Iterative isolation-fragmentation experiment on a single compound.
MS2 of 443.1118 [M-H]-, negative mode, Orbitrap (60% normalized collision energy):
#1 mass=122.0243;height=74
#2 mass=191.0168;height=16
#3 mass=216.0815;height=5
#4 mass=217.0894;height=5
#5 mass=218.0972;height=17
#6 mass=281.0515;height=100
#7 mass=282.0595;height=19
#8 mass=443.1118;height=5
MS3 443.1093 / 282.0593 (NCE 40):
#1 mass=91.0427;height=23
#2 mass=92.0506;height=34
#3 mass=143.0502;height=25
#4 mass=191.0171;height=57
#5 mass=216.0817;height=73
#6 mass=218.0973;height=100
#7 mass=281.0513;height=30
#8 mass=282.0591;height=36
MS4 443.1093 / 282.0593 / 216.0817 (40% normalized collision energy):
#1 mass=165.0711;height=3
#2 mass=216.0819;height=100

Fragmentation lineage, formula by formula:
C22H23N2O4S2-, minus C6H11NO2S gives C16H12NO2S-
Formula	C22H24N2O4S2
Smiles	O=S(=O)(Nc1ccc(S(=O)(=O)NC2CCCCC2)cc1)c1ccc2ccccc2c1
Name	N-{4-[(cyclohexylamino)sulfonyl]phenyl}-2-naphthalenesulfonamide
